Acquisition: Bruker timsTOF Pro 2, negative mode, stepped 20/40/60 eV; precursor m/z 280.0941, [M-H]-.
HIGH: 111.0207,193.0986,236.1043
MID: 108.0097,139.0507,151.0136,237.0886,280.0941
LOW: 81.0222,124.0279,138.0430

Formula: C12H15N3O5
Smiles: O=C(O)CN(CC1CC1)C(=O)Cn1ccc(=O)[nH]c1=O
